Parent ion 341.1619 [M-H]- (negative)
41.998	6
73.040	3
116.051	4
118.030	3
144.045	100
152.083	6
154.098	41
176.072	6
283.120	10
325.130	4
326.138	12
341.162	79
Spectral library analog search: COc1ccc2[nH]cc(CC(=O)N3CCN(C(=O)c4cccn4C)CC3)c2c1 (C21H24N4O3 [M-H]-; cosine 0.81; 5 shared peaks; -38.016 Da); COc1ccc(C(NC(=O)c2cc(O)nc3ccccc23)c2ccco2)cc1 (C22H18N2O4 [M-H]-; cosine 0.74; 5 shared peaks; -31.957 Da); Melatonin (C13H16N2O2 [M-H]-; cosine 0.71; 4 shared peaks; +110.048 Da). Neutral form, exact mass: 342.1692. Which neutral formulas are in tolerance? C18H22N4O3 (0.0 ppm), C9H24FN8O3P (-0.4 ppm), C15H23FN4O4 (-3.4 ppm), C15H29ClF2N2S (-4.8 ppm), C16H27N2O4P (-4.9 ppm); 25 CHNOPSFCl formulas within 5 ppm. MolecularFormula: C18H22N4O3. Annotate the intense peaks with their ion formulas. 326.138 C17H18N4O3-, 154.098 C7H12N3O-, 144.045 C9H6NO-. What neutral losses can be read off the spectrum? CH3 (a methyl radical) to 326.138. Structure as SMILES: COc1ccc2[nH]cc(CC(=O)N3CCC4C(C3)NC(=O)N4C)c2c1. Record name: (3aR,7aS)-5-[2-(5-methoxy-1H-indol-3-yl)acetyl]-1-methyl-octahydro-1H-imidazo[4,5-c]pyridin-2-one. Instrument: Orbitrap ID-X, MSn scans merged into one pseudo-MS2. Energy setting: NCE 20/40/45/60 merged.
